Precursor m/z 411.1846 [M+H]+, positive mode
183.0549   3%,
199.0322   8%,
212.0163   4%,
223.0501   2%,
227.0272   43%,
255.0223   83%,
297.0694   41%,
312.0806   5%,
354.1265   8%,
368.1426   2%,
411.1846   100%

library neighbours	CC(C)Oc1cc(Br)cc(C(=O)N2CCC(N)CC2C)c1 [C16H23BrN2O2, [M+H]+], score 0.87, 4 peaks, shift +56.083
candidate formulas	C22H26N4O2S (-0.8 ppm), C13H28FN8O2PS (-1.1 ppm), C16H31ClF4N2OS (-2.1 ppm), C15H23FN10OS (+3.0 ppm); 64 CHNOPSFCl formulas within 5 ppm
formula	C22H26N4O2S
rdbe	12
smiles	CC(C)N1C(=O)c2cccnc2Sc2cc(C(=O)N3CCCN(C)CC3)ccc21
instrument	Orbitrap ID-X
collision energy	merged NCE 20/45/60
